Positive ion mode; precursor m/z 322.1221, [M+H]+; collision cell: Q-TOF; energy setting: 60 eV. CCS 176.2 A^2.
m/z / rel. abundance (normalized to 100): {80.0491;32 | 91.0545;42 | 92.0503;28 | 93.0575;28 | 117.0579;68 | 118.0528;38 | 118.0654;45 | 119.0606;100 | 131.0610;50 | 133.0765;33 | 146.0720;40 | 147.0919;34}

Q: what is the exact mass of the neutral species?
321.1147
Give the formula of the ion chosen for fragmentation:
C15H20N3O3S+
Which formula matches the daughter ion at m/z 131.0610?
C8H7N2+
Identify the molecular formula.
C15H19N3O3S
Contained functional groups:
lactam, sulfonamide, pyridine
SMILES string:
O=S(=O)(NC1CC(=O)N(C2CC2)C1c1cccnc1)C1CC1
Putative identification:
N-[(2S,3R)-1-cyclopropyl-5-oxo-2-(pyridin-3-yl)pyrrolidin-3-yl]cyclopropanesulfonamide
